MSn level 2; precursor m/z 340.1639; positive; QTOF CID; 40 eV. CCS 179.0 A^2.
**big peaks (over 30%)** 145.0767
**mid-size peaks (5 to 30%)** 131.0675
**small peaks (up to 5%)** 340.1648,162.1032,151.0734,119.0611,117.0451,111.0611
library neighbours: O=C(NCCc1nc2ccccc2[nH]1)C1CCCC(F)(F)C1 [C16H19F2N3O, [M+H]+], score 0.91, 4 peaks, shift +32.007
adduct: [M+H]+
candidate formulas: C12H26FN5OS2 (+1.0 ppm), C17H20F3N3O (+2.3 ppm), C11H25N5O5S (-3.0 ppm), C7H18F5N9O (+3.5 ppm), C9H19F2N9O3 (-3.7 ppm); 42 CHNOPSFCl formulas within 10 ppm
formula: C17H20F3N3O
smiles: Cc1cccc2nc(CNC(=O)C3CCCC(C(F)(F)F)C3)cn12
